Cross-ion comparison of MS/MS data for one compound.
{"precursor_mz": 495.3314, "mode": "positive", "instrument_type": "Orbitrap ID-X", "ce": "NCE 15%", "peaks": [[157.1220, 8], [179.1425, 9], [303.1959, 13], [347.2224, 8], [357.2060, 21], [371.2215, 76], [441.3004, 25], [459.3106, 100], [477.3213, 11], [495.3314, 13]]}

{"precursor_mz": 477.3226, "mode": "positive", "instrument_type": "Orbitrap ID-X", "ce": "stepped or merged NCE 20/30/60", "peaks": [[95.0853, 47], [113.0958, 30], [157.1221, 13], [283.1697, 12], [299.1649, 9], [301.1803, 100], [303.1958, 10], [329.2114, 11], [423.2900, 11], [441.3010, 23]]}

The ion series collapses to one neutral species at 494.3241 from 495.3314 as [M+H]+, 494.3259 from 477.3226 as [M+H-H2O]+.
formula: C28H46O7
fragments: from the [M+H]+ precursor, 459.3106 C28H43O5+; 441.3004 C28H41O4+; 371.2215 C23H31O4+; 357.2060 C22H29O4+; 303.1959 C19H27O3+
class: Steroids and steroid derivatives / Bile acids, alcohols and derivatives
smiles: CC12CC(O)C(O)CC1C(=O)C=C1C2CCC2(C)C(C(C)(O)C(O)CC(C)C(C)(C)O)CCC12O
name: Makisteron-A
reported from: Taxus cuspidata, Rhaponticum carthamoides, Tinospora hainanensis, among others
